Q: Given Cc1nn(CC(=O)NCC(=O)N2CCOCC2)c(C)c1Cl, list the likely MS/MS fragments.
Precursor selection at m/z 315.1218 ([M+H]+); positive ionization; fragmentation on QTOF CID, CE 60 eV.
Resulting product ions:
dominant (>30%): [143.038 [C6H8ClN2+]]
intermediate (5-30%): [80.051 [C5H6N+] 81.058 [C5H7N+] 102.011 116.027]
minor (<5%): [77.040 88.077 [C4H10NO+] 100.077 [C5H10NO+]]
CCS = 171.6
